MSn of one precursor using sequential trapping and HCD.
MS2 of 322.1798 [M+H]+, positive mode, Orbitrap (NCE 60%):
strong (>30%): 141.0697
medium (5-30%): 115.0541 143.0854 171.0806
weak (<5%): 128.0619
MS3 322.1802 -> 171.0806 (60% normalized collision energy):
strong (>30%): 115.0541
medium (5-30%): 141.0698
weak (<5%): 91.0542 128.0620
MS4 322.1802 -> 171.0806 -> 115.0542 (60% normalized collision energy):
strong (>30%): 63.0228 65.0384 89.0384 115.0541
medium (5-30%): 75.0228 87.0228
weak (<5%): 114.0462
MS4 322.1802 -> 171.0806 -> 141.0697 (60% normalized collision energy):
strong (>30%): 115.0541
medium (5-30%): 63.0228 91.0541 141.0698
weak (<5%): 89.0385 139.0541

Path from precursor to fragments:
C21H24NO2+ -(C9H13NO)-> C12H11O+ -(C3H4O)-> C9H7+
C21H24NO2+ -(C9H13NO)-> C12H11O+ -(CH2O)-> C11H9+
Q: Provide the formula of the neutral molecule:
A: C21H23NO2
Q: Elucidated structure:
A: COc1ccc(CCNCc2c(OC)ccc3ccccc23)cc1
Q: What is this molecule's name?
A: N-[(2-methoxynaphthalen-1-yl)methyl]-2-(4-methoxyphenyl)ethanamine
